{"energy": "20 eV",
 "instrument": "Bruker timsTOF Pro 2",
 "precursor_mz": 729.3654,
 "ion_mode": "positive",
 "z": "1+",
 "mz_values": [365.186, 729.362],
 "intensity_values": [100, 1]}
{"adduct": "[2M+H]+", "neutral_mass": "364.1787", "formula": "C22H24N2O3", "precursor_ion": "C44H49N4O6+", "fragments": "365.186 C22H25N2O3+"}
